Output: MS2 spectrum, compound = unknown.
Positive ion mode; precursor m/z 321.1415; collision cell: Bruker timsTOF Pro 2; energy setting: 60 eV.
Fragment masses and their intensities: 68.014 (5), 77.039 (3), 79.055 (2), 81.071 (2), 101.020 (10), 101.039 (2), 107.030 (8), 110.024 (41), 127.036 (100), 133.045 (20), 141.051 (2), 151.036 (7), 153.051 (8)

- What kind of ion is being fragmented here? [M+H]+
- Which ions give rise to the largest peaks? 153.051 C9H7F2+, 133.045 C9H6F+, 127.036 C7H5F2+, 110.024 C5H4NO2+, 107.030 C7H4F+
- The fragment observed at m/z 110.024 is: C5H4NO2+
- What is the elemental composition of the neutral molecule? C17H18F2N2O2
- Index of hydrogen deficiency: 9
- Functional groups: amide, benzene ring, aryl fluoride
- Predicted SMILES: Cc1ocnc1C(=O)NCC1(c2cccc(F)c2F)CCCC1
- Identity: N-{[1-(2,3-difluorophenyl)cyclopentyl]methyl}-5-methyl-1,3-oxazole-4-carboxamide
